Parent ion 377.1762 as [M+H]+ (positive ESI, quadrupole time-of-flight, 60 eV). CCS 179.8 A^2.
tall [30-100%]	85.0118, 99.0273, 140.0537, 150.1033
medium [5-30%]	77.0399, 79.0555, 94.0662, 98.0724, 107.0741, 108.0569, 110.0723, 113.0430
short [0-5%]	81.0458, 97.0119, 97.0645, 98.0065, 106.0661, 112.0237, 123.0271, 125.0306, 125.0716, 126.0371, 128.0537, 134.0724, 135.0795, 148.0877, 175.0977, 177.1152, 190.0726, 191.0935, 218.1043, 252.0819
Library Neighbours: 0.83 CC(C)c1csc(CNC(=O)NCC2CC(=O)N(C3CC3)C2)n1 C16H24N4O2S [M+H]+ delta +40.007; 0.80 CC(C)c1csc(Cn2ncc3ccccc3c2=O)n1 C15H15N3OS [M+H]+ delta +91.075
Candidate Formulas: C21H25FO5 (+0.9 ppm), C17H24N6O2S (+2.1 ppm), C10H29N6O5PS (+8.4 ppm); 91 CHNOPSFCl formulas within 10 ppm
Formula: C17H24N6O2S
Smiles: CC(C)c1csc(CNC(=O)NC2CCCN(c3ccn(C)n3)C2=O)n1
